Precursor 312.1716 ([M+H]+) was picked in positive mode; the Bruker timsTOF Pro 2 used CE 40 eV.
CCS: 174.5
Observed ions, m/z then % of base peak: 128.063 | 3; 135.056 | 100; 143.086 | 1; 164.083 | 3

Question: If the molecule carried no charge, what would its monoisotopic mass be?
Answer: 311.1634
Question: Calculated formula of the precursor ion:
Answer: C18H22N3O2+
Question: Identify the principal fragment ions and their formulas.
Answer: 135.056 C7H7N2O+
Question: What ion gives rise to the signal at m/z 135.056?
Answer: C7H7N2O+
Question: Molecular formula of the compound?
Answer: C18H21N3O2
Question: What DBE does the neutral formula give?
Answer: 10
Question: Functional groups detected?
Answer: amide; benzene ring; pyrazole
Question: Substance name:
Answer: N-{[(2S,3R)-2-phenyloxolan-3-yl]methyl}-1H,4H,5H,6H-cyclopenta[c]pyrazole-3-carboxamide
Question: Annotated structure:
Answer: O=C(NCC1CCOC1c1ccccc1)c1n[nH]c2c1CCC2
